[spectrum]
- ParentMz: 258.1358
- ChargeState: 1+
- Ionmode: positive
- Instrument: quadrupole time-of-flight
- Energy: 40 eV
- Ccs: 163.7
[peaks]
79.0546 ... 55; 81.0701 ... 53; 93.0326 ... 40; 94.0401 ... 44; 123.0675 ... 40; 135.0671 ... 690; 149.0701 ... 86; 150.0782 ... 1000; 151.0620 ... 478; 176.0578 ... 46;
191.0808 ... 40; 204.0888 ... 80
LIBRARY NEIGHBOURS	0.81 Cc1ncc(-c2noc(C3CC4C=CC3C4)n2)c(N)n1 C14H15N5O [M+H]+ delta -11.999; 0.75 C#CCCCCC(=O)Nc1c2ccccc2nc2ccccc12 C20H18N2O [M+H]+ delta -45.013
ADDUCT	[M+H]+
CANDIDATE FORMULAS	C10H16FN5O2 (-1.1 ppm), C13H15N5O (+3.4 ppm), C9H21ClFN3O2 (-8.2 ppm); 13 CHNOPSFCl formulas within 10 ppm
FORMULA	C13H15N5O
GROUPS	pyrimidine
SMILES	o1nc(-c2cnc(C)nc2N)nc1C1CC1C1CC1
